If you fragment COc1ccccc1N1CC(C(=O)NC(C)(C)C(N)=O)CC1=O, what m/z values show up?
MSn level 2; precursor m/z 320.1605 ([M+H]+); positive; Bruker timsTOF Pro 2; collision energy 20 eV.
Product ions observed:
peak_mz RA Ion
320.162 0.03 C16H22N3O4+
303.134 0.29 C16H19N2O4+
301.110 0.10
283.098 0.11
275.139 1.00 C15H19N2O3+
273.114 0.03
178.098 0.14
150.102 0.02
141.045 0.03
136.076 0.50 C8H10NO+
124.019 0.03
